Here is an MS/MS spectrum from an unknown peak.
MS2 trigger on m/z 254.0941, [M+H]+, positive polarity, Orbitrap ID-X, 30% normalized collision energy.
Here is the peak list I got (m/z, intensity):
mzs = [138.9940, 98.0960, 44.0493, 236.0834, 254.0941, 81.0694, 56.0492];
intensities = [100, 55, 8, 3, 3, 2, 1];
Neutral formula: C13H16ClNO2. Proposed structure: O=C(c1ccc(Cl)cc1)N1CCCCC1CO.
